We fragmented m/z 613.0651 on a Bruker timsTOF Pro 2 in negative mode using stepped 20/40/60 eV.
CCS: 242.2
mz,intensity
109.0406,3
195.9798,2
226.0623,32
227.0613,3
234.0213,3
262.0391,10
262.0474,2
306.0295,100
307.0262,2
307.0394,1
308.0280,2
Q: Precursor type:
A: [2M-H]-
Q: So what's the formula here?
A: C13H10ClN3O4
Q: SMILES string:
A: Cn1nc(C(=O)Nc2cc(Cl)cc(C(=O)O)c2)ccc1=O
